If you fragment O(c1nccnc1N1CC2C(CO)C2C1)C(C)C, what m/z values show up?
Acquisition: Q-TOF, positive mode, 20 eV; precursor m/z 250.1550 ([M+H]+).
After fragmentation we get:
- 67.0549[3]
- 79.0546[5]
- 97.0656[7]
- 112.0511[30]
- 124.0511[5]
- 154.0983[3]
- 190.0981[6]
- 208.1085[100]
- 250.1554[20]
